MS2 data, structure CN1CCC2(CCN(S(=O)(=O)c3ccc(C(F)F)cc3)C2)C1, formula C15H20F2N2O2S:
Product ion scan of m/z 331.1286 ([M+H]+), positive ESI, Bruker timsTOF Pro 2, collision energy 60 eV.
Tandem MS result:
# Big peaks
96.0809 [C6H10N+] 82.0652 [C5H8N+] 98.0963 [C6H12N+] 127.0355 [C7H5F2+] 139.1232 [C8H15N2+]
# Mid-size peaks
108.0808 [C7H10N+] 122.0965 [C8H12N+] 94.0651 [C6H8N+] 110.0968 [C7H12N+] 81.0573 [C5H7N+] 80.0499 [C5H6N+] 79.0544 [C6H7+]
Ion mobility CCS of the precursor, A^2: 178.3
